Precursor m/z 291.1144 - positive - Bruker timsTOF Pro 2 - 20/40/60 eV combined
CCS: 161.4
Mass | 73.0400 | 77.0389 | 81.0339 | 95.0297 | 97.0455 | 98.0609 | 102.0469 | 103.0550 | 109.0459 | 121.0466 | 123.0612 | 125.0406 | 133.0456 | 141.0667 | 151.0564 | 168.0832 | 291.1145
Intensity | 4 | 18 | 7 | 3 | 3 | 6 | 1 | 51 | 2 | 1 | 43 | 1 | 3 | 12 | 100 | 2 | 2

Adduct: [M+H]+
Formula: C15H15FN2O3
Fragments: 151.0564 C9H8FO+, 123.0612 C8H8F+, 77.0389 C6H5+
Smiles: c1cc2c(cc1F)C(NC(=O)NCc1ccoc1)CCO2
